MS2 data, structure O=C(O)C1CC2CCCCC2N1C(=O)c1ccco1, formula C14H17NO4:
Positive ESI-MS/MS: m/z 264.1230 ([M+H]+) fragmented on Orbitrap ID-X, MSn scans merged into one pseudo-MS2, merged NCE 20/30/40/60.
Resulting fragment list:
79.0540 6 C6H7+
81.0696 3 C6H9+
95.0126 100 C5H3O2+
107.0853 6 C8H11+
112.0391 8 C5H6NO2+
138.0548 2 C7H8NO2+
218.1175 61 C13H16NO2+
264.1229 12 C14H18NO4+
